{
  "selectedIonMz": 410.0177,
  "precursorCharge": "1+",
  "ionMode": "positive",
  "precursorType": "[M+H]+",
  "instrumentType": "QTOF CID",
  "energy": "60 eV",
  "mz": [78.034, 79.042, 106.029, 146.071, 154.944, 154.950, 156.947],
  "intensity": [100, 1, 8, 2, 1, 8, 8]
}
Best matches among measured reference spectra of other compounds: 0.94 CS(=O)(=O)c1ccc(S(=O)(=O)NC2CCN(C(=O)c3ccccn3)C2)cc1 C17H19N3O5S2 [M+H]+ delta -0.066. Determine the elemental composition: C16H16BrN3O3S. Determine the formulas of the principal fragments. 154.950 C6H4Br+; 106.029 C6H4NO+; 78.034 C5H4N+. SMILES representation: O=C(c1ccccn1)N1CCC(NS(=O)(=O)c2ccc(Br)cc2)C1.
